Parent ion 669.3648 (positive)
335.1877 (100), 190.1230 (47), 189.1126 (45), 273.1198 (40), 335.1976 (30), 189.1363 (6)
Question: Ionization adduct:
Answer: [2M+H]+
Question: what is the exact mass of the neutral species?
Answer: 334.1794
Question: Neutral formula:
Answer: C20H22N4O
Question: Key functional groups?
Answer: amide, nitrile, benzene ring, pyridine, piperazine
Question: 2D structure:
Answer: N#Cc1ccc(N2CCN(C(=O)CCCc3ccccc3)CC2)cn1
Question: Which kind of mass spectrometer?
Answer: Bruker timsTOF Pro 2
Question: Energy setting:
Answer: 40 eV
Question: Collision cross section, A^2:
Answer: 244.2
